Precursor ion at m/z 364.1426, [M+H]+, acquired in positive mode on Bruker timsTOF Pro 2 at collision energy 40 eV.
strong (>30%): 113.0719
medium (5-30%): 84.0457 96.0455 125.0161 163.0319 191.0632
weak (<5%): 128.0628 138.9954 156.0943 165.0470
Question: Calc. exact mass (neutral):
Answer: 363.1350
Question: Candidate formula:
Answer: C18H22ClN3O3
Question: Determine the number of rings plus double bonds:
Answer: 9
Question: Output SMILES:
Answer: Cc1cc(CNC(=O)NCC2(c3ccc(Cl)cc3)CCOCC2)no1
Question: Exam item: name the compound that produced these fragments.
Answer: 1-{[4-(4-chlorophenyl)oxan-4-yl]methyl}-3-[(5-methyl-1,2-oxazol-3-yl)methyl]urea
